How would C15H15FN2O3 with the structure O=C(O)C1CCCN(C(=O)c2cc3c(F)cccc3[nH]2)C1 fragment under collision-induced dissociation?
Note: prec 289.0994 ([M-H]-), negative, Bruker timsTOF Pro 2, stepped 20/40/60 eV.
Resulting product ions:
30-100%	289.099 [C15H14FN2O3-], 134.041 [C8H5FN-], 245.109 [C14H14FN2O-]
5-30%	114.035 [C8H4N-], 177.047 [C9H6FN2O-]
0-5%	271.088 [C15H12FN2O2-]
Collision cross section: 245.4
